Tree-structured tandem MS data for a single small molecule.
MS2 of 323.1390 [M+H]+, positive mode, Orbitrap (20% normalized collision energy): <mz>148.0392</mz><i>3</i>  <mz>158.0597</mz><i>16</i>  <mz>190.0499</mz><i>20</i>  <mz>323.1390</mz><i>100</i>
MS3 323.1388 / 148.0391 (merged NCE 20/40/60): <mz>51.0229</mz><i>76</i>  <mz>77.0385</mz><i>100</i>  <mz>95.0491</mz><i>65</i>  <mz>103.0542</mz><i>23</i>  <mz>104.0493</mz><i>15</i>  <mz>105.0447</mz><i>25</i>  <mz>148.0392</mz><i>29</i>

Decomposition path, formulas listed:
C19H19N2O3+, minus C11H13NO gives C8H6NO2+
What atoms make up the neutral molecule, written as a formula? C19H18N2O3. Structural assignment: COc1ccccc1CC(=O)NCc1ccc(-c2ccco2)nc1.
